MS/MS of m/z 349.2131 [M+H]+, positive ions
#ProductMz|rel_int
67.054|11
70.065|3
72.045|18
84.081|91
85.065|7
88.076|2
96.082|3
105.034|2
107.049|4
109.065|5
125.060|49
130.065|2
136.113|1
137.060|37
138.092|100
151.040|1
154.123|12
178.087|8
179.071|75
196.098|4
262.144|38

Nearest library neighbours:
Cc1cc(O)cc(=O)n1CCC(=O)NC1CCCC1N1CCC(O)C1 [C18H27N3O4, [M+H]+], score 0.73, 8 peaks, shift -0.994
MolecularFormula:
C19H28N2O4
Annotated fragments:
262.144 C15H20NO3+; 179.071 C10H11O3+; 138.092 C8H12NO+; 125.060 C7H9O2+; 84.081 C5H10N+
Proposed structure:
COc1cccc(OCCC(=O)NC2CCCC2N2CCC(O)C2)c1
Instrument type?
Bruker timsTOF Pro 2
CE:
40 eV
Collision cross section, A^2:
180.1
